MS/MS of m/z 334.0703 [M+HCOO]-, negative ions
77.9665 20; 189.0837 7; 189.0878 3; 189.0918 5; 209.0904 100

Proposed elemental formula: C8H14F3N3O3S
Formula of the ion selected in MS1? C9H15F3N3O5S-
What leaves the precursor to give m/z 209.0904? CH3NO4S
Q: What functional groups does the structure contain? amide; sulfonamide; piperidine; trifluoromethyl
Q: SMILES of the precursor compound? NS(=O)(=O)N1CCC(C(=O)NCC(F)(F)F)CC1
Instrument: Bruker timsTOF Pro 2
Which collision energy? 40 eV
CCS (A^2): 162.4
